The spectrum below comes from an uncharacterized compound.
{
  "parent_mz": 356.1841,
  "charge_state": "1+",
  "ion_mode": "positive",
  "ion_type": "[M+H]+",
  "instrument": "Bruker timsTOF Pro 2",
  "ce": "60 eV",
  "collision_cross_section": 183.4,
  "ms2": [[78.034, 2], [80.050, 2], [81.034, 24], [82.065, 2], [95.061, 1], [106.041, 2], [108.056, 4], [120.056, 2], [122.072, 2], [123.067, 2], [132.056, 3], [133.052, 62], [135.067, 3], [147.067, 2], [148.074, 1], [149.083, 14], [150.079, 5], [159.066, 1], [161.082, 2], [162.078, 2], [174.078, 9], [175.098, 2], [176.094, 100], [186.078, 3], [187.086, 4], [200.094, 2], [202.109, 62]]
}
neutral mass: 355.1757
formula: C17H21N7O2
rdbe: 11
groups: amide; tertiary amine; piperazine; furan; pyrazole; pyrimidine
smiles: C1CN(CC(=O)NCc2ccco2)CCN1c1ncnc2c1cnn2C
